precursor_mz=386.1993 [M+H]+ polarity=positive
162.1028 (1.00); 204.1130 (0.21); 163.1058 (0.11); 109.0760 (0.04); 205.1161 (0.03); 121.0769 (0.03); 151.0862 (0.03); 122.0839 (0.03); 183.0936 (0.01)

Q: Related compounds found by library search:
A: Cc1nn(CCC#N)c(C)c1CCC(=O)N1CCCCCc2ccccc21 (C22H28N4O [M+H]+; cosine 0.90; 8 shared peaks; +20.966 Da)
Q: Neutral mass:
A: 385.1914
Q: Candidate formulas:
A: C20H24FN5O2 (+1.6 ppm), C12H29ClFN9S (-4.9 ppm), C22H27NO5 (+8.0 ppm); 57 CHNOPSFCl formulas within 10 ppm
Q: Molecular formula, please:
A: C20H24FN5O2
Q: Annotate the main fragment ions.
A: 204.1130 C11H14N3O+, 162.1028 C9H12N3+, 151.0862 C8H11N2O+, 109.0760 C6H9N2+
Q: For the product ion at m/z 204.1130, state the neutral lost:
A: C9H11FN2O
Q: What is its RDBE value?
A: 11
Q: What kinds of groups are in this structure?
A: amide; nitrile; benzene ring; pyrazole; aryl fluoride
Q: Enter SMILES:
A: Cc1nn(CCC#N)c(C)c1CCC(=O)N(C)CC(=O)Nc1cccc(F)c1
Q: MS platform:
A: Bruker timsTOF Pro 2
Q: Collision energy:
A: 40 eV
Q: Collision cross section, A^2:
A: 182.3
